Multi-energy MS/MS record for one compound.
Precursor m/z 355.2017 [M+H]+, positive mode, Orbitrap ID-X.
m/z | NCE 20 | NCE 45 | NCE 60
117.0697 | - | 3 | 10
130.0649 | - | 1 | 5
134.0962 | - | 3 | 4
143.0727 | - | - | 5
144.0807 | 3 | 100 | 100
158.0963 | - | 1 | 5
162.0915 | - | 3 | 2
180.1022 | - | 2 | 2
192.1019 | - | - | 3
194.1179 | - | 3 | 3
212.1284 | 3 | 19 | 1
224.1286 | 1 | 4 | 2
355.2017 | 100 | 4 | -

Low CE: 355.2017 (C21H27N2O3+) most intense. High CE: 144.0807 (C10H10N+) most intense.
Write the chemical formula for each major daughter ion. 212.1284 C11H18NO3+; 144.0807 C10H10N+
Anyone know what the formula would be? C21H26N2O3
Natural-product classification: Alkaloids > Tryptophan alkaloids > Yohimbine-like alkaloids
Enter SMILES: COC(=O)C1C(O)CCC2CN3CCc4c([nH]c5ccccc45)C3CC21
What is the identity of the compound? .beta.-Yohimbine
